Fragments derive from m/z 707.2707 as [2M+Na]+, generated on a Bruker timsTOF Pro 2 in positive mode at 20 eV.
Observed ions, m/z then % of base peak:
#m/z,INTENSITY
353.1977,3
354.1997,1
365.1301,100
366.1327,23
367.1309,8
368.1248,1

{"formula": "C19H22N2O2S"}
